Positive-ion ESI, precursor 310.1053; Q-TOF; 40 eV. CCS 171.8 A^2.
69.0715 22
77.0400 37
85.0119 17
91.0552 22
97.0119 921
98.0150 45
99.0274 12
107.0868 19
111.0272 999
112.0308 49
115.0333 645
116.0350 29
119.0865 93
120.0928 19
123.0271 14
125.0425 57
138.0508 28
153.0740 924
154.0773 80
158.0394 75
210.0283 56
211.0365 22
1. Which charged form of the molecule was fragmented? [M+H]+
2. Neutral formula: C14H19N3OS2
3. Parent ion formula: C14H20N3OS2+
4. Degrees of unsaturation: 7
5. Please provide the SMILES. CCc1nnsc1C(=O)NC(c1cccs1)C(C)(C)C
